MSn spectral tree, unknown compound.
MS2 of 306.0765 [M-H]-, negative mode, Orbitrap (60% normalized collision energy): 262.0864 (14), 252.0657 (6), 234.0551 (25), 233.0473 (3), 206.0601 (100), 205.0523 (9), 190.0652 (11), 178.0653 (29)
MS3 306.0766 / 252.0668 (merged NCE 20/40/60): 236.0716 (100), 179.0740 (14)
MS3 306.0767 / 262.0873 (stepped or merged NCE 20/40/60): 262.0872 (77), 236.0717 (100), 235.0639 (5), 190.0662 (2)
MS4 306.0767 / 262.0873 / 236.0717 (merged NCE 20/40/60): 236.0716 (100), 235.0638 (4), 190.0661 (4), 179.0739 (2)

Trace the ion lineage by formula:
C18H12NO4-, minus C3H2O gives C15H10NO3-
C18H12NO4-, minus CO2 gives C17H12NO2-, minus C2H2 gives C15H10NO2-
Formula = C18H13NO4
Name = 2-(2,3-dihydro-1,4-benzodioxin-6-yl)quinoline-4-carboxylic acid
Smiles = O=C(O)c1cc(-c2ccc3c(c2)OCCO3)nc2ccccc12
